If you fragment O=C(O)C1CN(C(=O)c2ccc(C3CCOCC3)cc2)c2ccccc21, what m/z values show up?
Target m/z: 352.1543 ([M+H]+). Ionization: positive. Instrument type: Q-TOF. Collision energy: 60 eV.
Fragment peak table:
77.038 25
79.054 16
91.054 100
103.054 22
105.034 27
105.070 63
115.055 53
116.062 32
117.070 40
127.055 13
128.062 60
131.050 12
133.065 26
144.057 12
145.065 15
189.092 100
